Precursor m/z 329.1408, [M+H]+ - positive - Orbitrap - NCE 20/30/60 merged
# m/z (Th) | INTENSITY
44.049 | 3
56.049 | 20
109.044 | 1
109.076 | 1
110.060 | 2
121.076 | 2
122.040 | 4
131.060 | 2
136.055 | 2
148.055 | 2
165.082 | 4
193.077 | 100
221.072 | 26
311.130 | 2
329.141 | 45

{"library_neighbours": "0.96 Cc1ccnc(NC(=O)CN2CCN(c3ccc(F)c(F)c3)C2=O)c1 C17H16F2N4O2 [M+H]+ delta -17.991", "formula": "C17H17FN4O2", "rdbe": "11", "smiles": "O=C(CN1CCN(c2ccc(F)cc2)C1=O)NCc1ccccn1"}
